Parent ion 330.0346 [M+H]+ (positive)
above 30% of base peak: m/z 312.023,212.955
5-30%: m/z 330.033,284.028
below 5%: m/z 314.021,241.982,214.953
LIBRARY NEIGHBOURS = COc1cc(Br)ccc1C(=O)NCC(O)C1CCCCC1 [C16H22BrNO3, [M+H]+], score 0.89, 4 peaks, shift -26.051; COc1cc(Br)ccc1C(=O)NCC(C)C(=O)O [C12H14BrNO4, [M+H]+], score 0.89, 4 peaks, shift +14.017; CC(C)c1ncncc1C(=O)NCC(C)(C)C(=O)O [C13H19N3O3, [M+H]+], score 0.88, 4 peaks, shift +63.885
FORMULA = C13H16BrNO4
FRAGMENTS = 312.023 C13H15BrNO3+; 284.028 C12H15BrNO2+; 212.955 C8H6BrO2+
SMILES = CC(C)(CNC(=O)c1ccc(Br)cc1OC)C(=O)O
INSTRUMENT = Bruker timsTOF Pro 2
COLLISION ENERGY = 20 eV
